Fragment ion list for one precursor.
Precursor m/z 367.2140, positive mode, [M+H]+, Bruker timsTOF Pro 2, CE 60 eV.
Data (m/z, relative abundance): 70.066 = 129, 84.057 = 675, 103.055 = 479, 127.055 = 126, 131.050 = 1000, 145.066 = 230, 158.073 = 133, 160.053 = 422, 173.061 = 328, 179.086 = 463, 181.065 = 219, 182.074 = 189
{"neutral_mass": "366.2056", "precursor_ion": "C21H27N4O2+", "fragments": "181.065 C13H9O+; 179.086 C14H11+; 173.061 C11H9O2+; 160.053 C8H6N3O+; 145.066 C10H9O+; 131.050 C9H7O+; 103.055 C8H7+; 84.057 C3H6N3+", "diagnostic_ions": "70.066 = pyrrolinium (proline/pyrrolidine immonium)", "formula": "C21H26N4O2", "rdbe": "11", "groups": "amide; benzene ring; pyrrolidine", "smiles": "Cn1cnnc1C1CCCN1C(=O)C1CC12CC(C)(C)Oc1ccccc12"}
